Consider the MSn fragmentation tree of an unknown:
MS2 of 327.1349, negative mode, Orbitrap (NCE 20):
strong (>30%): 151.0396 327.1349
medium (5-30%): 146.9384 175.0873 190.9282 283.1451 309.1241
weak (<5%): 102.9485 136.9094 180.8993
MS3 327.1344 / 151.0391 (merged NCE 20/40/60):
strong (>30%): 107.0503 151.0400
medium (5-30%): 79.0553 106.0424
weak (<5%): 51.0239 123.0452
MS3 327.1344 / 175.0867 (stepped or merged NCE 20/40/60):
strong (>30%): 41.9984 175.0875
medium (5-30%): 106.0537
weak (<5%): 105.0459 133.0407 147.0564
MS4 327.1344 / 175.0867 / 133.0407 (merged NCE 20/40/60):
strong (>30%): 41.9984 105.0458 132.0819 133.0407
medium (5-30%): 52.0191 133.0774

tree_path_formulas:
C18H19N2O4-, minus C10H12N2O gives C8H7O3-
C18H19N2O4-, minus C8H8O3 gives C10H11N2O-, minus C3H6 gives C7H5N2O-
Adduct: [M-H]-
Formula: C18H20N2O4
Smiles: O=C(O)C1CC=CCC1C(=O)Nc1ccc(N2CCCC2=O)cc1
Name: 6-{[4-(2-oxo-1-pyrrolidinyl)anilino]carbonyl}-3-cyclohexene-1-carboxylic acid
